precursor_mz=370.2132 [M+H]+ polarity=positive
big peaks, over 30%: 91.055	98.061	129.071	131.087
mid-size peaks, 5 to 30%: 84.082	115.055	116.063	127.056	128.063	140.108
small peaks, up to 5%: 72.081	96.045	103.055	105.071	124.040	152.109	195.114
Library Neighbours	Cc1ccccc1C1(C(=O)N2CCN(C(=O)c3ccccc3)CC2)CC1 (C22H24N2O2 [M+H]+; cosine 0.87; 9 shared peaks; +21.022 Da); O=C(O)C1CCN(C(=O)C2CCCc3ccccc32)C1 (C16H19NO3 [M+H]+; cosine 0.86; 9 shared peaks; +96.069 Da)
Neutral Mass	369.2052
Candidate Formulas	C21H27N3O3 (+1.8 ppm), C11H25F6N7 (-4.4 ppm), C15H28N7O2P (+4.6 ppm), C14H32N3O6P (+8.3 ppm); 46 CHNOPSFCl formulas within 10 ppm
Formula	C21H27N3O3
Precursor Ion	C21H28N3O3+
Smiles	O=C(C(=O)N1CCC(C(=O)N2CCCC2)C1)N1CC(Cc2ccccc2)C1
Instrument	Bruker timsTOF Pro 2
Collision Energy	60 eV
Ccs	193.5
